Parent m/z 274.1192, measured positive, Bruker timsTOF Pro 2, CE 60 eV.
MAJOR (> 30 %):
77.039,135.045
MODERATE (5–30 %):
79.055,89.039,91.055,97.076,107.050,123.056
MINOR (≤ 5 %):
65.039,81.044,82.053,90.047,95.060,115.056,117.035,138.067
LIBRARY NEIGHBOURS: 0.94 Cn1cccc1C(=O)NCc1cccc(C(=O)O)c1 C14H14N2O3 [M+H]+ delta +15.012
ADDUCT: [M+H]+
FORMULA: C14H15N3O3
FRAGMENTS: 135.045 C8H7O2+; 89.039 C7H5+; 77.039 C6H5+
DIAGNOSTIC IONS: 91.055 = benzyl/tropylium, 77.039 = phenyl
GROUPS: carboxylic acid, amide, benzene ring, pyrazole
SMILES: Cc1cc(C(=O)NCc2cccc(C(=O)O)c2)n(C)n1
